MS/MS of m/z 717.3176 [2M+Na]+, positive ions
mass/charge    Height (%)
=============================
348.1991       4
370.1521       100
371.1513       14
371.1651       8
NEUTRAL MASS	347.1634
FORMULA	C21H21N3O2
RDBE	13
INSTRUMENT	Bruker timsTOF Pro 2
COLLISION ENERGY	20 eV
